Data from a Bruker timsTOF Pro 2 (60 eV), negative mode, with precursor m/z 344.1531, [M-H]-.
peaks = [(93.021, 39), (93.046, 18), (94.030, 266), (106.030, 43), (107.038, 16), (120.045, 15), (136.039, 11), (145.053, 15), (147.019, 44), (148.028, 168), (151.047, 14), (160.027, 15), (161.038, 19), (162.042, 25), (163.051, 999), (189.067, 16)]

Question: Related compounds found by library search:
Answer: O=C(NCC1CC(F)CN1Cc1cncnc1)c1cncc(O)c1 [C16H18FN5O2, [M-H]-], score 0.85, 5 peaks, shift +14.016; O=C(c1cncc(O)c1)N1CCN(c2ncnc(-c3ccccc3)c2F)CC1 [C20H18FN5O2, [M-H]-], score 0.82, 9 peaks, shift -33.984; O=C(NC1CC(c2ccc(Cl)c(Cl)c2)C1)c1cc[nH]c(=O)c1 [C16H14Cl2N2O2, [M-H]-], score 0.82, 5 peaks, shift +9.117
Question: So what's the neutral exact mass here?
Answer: 345.1601
Question: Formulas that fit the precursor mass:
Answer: C17H20FN5O2 (+0.8 ppm), C11H26Cl2FN7 (-2.0 ppm), C17H29ClNO2P (-6.0 ppm), C10H25F2N7S2 (+6.6 ppm), C12H18F3N9 (-9.7 ppm); 48 CHNOPSFCl formulas within 10 ppm
Question: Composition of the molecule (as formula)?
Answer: C17H20FN5O2
Question: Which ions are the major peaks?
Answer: 163.051 C8H7N2O2-; 147.019 C7H3N2O2-; 106.030 C6H4NO-; 94.030 C5H4NO-
Question: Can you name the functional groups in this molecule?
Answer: amide; tertiary amine; pyridine; pyrrolidine; pyrimidine
Question: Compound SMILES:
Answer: CN(CC1CC(F)CN1Cc1cncnc1)C(=O)c1cncc(O)c1
